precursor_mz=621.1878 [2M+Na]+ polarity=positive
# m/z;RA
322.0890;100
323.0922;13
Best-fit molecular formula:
C14H18FNO3S
RDB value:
6
Which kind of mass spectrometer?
Bruker timsTOF Pro 2
Which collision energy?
20 eV
Collision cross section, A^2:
240.8
